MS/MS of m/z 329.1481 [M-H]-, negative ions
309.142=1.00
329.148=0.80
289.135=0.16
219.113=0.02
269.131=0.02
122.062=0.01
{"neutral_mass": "330.1555", "formula": "C16H21F3N2O2", "fragments": "309.142 C16H19F2N2O2-; 289.135 C16H18FN2O2-", "neutral_losses": "FH (hydrogen fluoride) to 309.142", "smiles": "COc1cccc(NC(=O)CN2CCC(C(F)(F)F)C2(C)C)c1", "instrument": "Bruker timsTOF Pro 2", "collision_energy": "20 eV", "ccs": "176.1"}
